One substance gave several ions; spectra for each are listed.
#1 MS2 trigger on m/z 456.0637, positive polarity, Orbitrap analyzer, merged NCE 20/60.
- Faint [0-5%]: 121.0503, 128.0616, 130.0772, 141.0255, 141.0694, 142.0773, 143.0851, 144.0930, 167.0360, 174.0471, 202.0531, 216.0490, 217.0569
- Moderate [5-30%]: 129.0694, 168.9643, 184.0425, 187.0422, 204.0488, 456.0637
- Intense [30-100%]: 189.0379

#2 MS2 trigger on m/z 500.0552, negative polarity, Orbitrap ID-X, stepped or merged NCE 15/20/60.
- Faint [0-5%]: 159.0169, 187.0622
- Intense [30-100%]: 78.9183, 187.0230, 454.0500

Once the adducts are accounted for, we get 455.0564 from 456.0637 as [M+H]+, 455.0570 from 500.0552 as [M+HCOO]-.
1. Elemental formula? C18H17BrF3N5O
2. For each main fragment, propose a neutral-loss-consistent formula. from the [M+HCOO]- precursor, 454.0500 C18H16BrF3N5O-, 187.0230 C6H2F3N4-, 78.9183 Br-
3. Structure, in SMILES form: FC(F)(F)c1nnc2ccc(NCC3(c4cccc(Br)c4)CCOCC3)nn12
